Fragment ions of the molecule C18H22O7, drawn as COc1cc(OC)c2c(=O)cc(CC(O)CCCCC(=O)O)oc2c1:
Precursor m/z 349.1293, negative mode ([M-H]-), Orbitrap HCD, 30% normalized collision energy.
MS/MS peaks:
BIG PEAKS (above 30% of base peak) at m/z 59.0135 [C2H3O2-].
MID-SIZE PEAKS (5-30%) at m/z 275.0912 [C15H15O5-].
SMALL PEAKS (below 5%) at m/z 287.1273 [C17H19O4-] 289.1066 [C16H17O5-] 349.1270 [C18H21O7-].
